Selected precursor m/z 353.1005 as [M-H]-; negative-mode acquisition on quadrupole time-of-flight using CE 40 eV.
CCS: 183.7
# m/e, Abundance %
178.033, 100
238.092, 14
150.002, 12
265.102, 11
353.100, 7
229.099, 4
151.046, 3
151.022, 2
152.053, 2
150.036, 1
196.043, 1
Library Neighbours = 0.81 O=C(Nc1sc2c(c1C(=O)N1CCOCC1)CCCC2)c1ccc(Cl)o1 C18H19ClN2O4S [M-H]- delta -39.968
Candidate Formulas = C16H22N2O3S2 (+1.7 ppm), C13H18ClF3N4O2 (+2.1 ppm), C19H13F3N4 (-4.1 ppm), C24H15FO2 (+6.1 ppm), C10H19ClN6O6 (+6.5 ppm); 106 CHNOPSFCl formulas within 10 ppm
Formula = C16H22N2O3S2
Rdbe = 7
Groups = amide; thioether; morpholine; thiophene
Smiles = CSCC(=O)Nc1sc2c(c1C(=O)N1CCOCC1)CCCC2
